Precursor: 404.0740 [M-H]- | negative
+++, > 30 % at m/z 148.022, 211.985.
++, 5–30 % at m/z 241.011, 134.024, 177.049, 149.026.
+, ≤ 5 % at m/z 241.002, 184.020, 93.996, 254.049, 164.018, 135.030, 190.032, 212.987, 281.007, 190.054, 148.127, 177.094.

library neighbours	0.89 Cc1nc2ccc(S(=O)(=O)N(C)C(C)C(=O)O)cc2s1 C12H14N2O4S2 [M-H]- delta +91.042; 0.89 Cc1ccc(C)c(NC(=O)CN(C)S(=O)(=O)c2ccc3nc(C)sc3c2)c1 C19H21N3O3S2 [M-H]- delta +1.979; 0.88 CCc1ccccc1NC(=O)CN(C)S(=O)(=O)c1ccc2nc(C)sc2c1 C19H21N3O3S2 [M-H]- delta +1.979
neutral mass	405.0817
candidate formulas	C18H19N3O4S2 (-1.0 ppm), C13H20ClN7O2S2 (+1.1 ppm), C24H9F2N5 (-3.3 ppm), C21H13ClFN5O (+5.0 ppm); 201 CHNOPSFCl formulas within 10 ppm
formula	C18H19N3O4S2
smiles	COc1ccc(NC(=O)CN(C)S(=O)(=O)c2ccc3nc(C)sc3c2)cc1
name	N-(4-methoxyphenyl)-2-(N-methyl-2-methyl-1,3-benzothiazole-6-sulfonamido)acetamide
instrument	Bruker timsTOF Pro 2
collision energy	40 eV
ccs	200.9
